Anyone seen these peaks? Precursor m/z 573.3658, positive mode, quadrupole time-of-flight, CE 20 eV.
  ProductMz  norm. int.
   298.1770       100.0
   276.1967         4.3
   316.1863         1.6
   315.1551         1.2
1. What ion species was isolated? [2M+Na]+
2. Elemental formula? C17H25NO2
